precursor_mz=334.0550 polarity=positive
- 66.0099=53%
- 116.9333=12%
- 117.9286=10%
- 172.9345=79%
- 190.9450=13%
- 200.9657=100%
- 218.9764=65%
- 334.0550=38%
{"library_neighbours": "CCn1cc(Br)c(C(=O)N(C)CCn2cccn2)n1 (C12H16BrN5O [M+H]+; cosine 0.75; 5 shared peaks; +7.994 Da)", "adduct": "[M+H]+", "formula": "C15H16BrN3O", "fragments": "200.9657 C6H6BrN2O+, 172.9345 C4H2BrN2O+", "groups": "amide; benzene ring; pyrazole; aryl bromide", "smiles": "CCn1cc(Br)c(C(=O)Nc2ccc3c(c2)CCC3)n1", "instrument": "Orbitrap ID-X, MSn scans merged into one pseudo-MS2", "collision_energy": "merged NCE 20/30/40/60"}
